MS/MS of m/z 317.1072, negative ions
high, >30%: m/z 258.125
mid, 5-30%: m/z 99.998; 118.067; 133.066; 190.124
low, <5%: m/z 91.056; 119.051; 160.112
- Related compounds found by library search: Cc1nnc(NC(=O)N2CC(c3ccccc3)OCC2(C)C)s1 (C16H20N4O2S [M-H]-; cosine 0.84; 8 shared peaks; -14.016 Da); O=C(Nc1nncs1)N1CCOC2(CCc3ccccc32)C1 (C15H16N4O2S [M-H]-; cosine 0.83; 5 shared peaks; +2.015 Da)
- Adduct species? [M-H]-
- Which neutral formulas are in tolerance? C15H18N4O2S (-1.8 ppm), C11H21ClF2N2O4 (-4.1 ppm), C15H15FN4O3 (+5.2 ppm), C9H16FN8O2P (+8.5 ppm); 60 CHNOPSFCl formulas within 10 ppm
- Predicted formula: C15H18N4O2S
- Top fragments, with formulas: 190.124 C12H16NO-; 133.066 C9H9O-; 118.067 C8H8N-
- Number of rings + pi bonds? 9
- SMILES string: CC1(C)COC(c2ccccc2)CN1C(=O)Nc1nncs1
- MS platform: Bruker timsTOF Pro 2
- Which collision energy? 40 eV
- CCS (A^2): 179.3
